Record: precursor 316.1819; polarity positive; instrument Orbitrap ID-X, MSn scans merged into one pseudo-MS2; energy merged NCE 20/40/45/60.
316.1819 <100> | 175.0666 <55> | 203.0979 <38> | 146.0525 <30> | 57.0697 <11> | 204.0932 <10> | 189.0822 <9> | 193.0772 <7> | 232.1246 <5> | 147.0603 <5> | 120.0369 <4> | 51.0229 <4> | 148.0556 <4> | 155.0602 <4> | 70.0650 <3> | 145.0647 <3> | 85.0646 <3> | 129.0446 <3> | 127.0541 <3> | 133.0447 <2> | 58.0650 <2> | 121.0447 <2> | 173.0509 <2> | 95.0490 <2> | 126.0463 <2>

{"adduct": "[M+H]+", "formula": "C18H22FN3O", "precursor_ion": "C18H23FN3O+", "groups": "amide; benzene ring; pyrazole; aryl fluoride", "smiles": "CCCCC(=O)N1CCCn2nc(-c3ccc(F)cc3)cc2C1", "name": "1-[2-(4-FLUOROPHENYL)-4H,5H,6H,7H,8H-PYRAZOLO[1,5-A][1,4]DIAZEPIN-5-YL]PENTAN-1-ONE"}
